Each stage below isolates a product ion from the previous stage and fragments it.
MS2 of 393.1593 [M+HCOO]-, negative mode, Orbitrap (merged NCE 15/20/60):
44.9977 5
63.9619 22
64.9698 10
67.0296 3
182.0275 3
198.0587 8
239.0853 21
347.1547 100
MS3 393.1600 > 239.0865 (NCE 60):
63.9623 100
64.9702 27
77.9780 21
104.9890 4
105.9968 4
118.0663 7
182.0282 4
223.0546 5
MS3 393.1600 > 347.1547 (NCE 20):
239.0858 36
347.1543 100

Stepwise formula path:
C18H25N4O4S- -(C7H10N2O2)-> C11H15N2O2S-
C18H25N4O4S- -(CH2O2)-> C17H23N4O2S-
{"formula": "C17H24N4O2S", "smiles": "Cc1ccc(S(=O)(=O)NC2CC(Cn3cccn3)C2)cc1N(C)C"}
